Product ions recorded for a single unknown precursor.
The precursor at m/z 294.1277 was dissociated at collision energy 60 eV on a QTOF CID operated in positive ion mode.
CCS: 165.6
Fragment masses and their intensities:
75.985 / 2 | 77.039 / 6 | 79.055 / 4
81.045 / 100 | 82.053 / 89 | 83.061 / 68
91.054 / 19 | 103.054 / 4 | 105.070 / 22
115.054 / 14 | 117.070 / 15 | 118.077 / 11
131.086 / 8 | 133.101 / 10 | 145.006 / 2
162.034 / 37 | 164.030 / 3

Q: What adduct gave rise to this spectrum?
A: [M+H]+
Q: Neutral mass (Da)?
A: 293.1198
Q: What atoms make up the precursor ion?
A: C14H20N3O2S+
Q: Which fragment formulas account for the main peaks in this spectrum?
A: 118.077 C9H10+, 117.070 C9H9+, 115.054 C9H7+, 105.070 C8H9+, 91.054 C7H7+, 83.061 C4H7N2+, 82.053 C4H6N2+, 81.045 C4H5N2+
Q: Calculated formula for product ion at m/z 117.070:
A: C9H9+
Q: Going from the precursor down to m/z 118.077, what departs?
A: C5H10N3O2S
Q: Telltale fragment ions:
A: 91.054 = benzyl/tropylium, 77.039 = phenyl
Q: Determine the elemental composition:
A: C14H19N3O2S
Q: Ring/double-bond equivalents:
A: 7
Q: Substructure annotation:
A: sulfonamide, benzene ring, imidazole
Q: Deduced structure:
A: Cc1cc(C)cc(C(C)NS(=O)(=O)c2cn(C)cn2)c1
